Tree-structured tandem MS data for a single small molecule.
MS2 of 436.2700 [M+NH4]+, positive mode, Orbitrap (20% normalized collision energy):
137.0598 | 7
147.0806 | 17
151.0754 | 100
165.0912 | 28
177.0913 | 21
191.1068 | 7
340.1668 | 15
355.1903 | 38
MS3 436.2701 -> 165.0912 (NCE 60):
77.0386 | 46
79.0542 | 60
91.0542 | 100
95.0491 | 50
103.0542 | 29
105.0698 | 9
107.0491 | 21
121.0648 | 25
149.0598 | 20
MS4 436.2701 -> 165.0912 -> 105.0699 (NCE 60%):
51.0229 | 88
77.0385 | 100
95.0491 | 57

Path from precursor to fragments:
C24H38NO6+ -(C14H25NO4)-> C10H13O2+ -(C2H4O2)-> C8H9+
Question: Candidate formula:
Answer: C24H34O6
Question: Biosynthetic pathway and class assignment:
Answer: Shikimates and Phenylpropanoids > Lignans > Dibenzylbutane lignans
Question: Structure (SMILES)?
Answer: COCC(Cc1ccc(OC)c(OC)c1)C(COC)Cc1ccc(OC)c(OC)c1
Question: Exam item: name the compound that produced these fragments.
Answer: Phyllanthin
Question: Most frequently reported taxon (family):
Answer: Phyllanthaceae
